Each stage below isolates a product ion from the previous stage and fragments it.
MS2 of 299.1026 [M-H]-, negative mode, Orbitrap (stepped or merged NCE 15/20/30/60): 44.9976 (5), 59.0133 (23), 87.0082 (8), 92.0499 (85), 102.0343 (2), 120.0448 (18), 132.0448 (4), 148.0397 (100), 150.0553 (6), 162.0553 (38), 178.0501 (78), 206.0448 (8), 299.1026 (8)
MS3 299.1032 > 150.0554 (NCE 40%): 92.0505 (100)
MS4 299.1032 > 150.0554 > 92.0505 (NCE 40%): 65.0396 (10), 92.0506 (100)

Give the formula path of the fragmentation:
C16H15N2O4- -(C8H7NO2)-> C8H8NO2- -(C2H2O2)-> C6H6N-
Q: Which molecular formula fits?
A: C16H16N2O4
Q: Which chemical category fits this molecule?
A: Benzenoids > Benzene and substituted derivatives
Q: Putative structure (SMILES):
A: O=C(Nc1ccccc1)C(O)C(O)C(=O)Nc1ccccc1
